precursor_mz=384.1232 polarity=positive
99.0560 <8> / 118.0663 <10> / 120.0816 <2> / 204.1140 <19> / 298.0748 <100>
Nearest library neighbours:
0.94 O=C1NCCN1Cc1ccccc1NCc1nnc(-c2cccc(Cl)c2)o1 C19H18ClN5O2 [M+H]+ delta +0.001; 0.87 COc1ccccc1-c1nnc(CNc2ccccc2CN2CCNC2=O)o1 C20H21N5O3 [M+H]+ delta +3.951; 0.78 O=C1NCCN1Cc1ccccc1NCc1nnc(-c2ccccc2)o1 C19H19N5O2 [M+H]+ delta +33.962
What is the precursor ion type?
[M+H]+
MolecularFormula:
C19H18ClN5O2
Double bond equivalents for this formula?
13
Can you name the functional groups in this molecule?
aniline nitrogen; urea; benzene ring; aryl chloride
Which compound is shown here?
1-{[2-({[5-(4-chlorophenyl)-1,3,4-oxadiazol-2-yl]methyl}amino)phenyl]methyl}imidazolidin-2-one
Can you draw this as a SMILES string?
O=C1NCCN1Cc1ccccc1NCc1nnc(-c2ccc(Cl)cc2)o1
MS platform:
Bruker timsTOF Pro 2
Collision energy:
20 eV
CCS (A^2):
269.4
